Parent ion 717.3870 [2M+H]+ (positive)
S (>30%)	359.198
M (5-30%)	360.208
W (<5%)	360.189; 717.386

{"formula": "C20H26N2O4", "fragments": "359.198 C20H27N2O4+", "rdbe": "9", "instrument": "Bruker timsTOF Pro 2", "collision_energy": "20 eV", "ccs": "263.4"}
